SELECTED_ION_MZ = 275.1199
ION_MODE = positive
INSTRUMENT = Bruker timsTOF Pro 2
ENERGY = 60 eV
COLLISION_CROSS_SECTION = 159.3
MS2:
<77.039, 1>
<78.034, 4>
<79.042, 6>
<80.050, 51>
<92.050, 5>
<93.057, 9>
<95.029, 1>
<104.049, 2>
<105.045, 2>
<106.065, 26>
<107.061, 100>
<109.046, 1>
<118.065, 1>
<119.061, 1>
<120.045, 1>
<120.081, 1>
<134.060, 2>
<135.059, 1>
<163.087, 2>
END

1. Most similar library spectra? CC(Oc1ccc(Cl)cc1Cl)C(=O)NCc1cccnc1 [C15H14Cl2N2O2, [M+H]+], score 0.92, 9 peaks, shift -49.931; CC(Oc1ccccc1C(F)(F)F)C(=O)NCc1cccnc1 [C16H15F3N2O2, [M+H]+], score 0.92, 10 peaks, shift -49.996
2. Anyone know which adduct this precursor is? [M+H]+
3. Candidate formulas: C9H21Cl2FN4 (-0.4 ppm), C16H19O2P (+1.3 ppm), C15H15FN2O2 (+3.2 ppm), C10H21F2O4P (-7.0 ppm), C8H12F2N8O (+8.8 ppm); 24 CHNOPSFCl formulas within 10 ppm
4. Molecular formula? C15H15FN2O2
5. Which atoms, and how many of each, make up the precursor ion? C15H16FN2O2+
6. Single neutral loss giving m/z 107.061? C9H9FO2
7. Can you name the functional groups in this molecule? amide; benzene ring; pyridine; aryl fluoride
8. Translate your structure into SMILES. CC(Oc1cccc(F)c1)C(=O)NCc1cccnc1
